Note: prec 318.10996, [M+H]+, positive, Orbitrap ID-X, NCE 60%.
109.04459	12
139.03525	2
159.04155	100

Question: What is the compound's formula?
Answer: C18H14F3NO
Question: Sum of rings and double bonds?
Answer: 11
Question: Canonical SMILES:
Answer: Cc1cc(=O)n(Cc2cccc(C(F)(F)F)c2)c2ccccc12
